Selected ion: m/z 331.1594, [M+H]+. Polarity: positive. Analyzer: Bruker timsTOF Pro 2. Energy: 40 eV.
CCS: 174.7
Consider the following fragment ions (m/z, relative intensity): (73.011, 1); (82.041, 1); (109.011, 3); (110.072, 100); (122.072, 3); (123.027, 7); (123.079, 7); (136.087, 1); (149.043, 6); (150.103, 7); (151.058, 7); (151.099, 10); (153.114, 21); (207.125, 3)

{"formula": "C17H22N4OS", "smiles": "CCC(Sc1ccccc1)C(=O)N(C)Cc1nnc2n1CCC2"}
